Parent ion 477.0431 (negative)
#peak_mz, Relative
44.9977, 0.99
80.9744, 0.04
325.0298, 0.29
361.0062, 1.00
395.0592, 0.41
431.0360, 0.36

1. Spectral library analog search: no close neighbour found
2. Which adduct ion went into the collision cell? [M+HCOO]-
3. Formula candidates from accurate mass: C14H14ClF5N4O2S (+0.7 ppm), C25H11F3O2S (+4.0 ppm), C9H17ClF4N6O3S2 (+4.8 ppm); 178 CHNOPSFCl formulas within 5 ppm
4. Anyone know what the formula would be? C14H14ClF5N4O2S
5. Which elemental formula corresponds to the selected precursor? C15H15ClF5N4O4S-
6. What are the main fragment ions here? 431.0360 C14H13ClF5N4O2S-, 395.0592 C14H12F5N4O2S-
7. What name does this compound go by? Padsevonil
8. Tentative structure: FC(F)(F)c1nc2sc(COC)nn2c1CN1CC(CC(F)(F)Cl)CC1=O
9. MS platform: Orbitrap ID-X
10. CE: 20% (normalized)
